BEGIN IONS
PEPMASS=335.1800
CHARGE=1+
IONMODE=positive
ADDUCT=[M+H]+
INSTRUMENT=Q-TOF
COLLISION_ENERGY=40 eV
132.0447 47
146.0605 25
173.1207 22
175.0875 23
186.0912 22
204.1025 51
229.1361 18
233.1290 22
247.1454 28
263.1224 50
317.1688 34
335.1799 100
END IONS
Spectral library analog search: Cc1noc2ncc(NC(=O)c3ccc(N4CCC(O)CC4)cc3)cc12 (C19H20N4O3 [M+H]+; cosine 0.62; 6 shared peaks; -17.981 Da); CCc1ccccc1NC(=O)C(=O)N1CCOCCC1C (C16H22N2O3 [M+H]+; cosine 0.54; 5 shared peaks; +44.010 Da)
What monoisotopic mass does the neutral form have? 334.1715
From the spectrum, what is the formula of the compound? C18H26N2O2S
What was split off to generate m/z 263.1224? C4H8O
Putative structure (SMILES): CCCC1SCCN1C(=O)c1ccc(N2CCC(O)CC2)cc1
Proper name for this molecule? 1-[4-(2-propyl-1,3-thiazolidine-3-carbonyl)phenyl]piperidin-4-ol
